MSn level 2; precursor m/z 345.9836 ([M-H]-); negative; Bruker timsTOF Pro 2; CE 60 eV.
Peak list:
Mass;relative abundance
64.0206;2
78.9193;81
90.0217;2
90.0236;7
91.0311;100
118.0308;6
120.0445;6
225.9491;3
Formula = C14H10BrN3O3
Smiles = N#Cc1c[nH]c(C(=O)NCc2cc(Br)c3c(c2)OCO3)c1
